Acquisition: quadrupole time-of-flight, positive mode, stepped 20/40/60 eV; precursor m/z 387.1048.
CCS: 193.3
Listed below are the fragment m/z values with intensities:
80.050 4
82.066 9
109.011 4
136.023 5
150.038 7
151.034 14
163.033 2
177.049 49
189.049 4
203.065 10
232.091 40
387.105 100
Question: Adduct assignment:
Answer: [M+H]+
Question: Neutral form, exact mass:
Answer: 386.0968
Question: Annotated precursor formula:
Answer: C19H20ClN4OS+
Question: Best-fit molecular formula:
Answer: C19H19ClN4OS
Question: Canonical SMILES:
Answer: O=C(CN1CCN(c2nc3ccccc3s2)CC1)Nc1ccccc1Cl
